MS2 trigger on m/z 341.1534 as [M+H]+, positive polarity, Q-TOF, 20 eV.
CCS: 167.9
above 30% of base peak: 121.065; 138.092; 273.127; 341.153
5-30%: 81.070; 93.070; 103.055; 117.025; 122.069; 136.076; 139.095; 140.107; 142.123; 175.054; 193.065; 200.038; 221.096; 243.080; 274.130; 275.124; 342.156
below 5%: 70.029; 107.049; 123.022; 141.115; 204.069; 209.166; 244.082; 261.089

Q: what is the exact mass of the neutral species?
340.1457
Formula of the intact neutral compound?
C16H24N2O4S
Structural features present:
sulfonamide; morpholine; pyrrolidine; furan
Translate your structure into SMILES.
O=S(=O)(N1CCCC1c1ccco1)N1CCOC2CCCCC21
Assigned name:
4-{[2-(furan-2-yl)pyrrolidin-1-yl]sulfonyl}-octahydro-2H-1,4-benzoxazine
